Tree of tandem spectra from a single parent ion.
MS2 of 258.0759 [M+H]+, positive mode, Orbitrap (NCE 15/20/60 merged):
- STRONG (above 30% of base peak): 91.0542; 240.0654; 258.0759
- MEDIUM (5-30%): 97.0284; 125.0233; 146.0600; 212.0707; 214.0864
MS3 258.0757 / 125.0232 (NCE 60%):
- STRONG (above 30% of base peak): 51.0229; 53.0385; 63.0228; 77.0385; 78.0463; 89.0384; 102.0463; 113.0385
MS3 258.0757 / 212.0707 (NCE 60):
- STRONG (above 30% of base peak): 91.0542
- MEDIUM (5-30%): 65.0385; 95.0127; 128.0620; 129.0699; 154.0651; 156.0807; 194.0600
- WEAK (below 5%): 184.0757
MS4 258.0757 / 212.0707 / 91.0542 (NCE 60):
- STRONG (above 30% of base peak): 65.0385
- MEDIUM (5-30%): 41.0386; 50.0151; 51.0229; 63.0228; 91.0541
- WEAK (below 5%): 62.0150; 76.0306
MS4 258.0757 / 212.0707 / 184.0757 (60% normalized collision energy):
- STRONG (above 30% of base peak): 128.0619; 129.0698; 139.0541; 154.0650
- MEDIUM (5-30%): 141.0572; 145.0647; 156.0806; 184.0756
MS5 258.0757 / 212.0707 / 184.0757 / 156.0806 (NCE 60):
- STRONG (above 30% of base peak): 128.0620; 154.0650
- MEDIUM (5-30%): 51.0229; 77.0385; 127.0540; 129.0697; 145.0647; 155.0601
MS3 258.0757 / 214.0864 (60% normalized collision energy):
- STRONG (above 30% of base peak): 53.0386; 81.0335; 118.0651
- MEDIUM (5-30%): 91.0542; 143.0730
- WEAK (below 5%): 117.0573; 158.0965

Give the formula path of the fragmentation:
C14H12NO4+, minus C8H7NO gives C6H5O3+
C14H12NO4+, minus CH2O2 gives C13H10NO2+, minus C6H3NO2 gives C7H7+
C14H12NO4+, minus CH2O2 gives C13H10NO2+, minus CO gives C12H10NO+, minus CO gives C11H10N+
C14H12NO4+, minus CO2 gives C13H12NO2+
Formula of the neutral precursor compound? C14H11NO4
Give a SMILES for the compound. O=C(O)c1occc1CN1C(=O)Cc2ccccc21
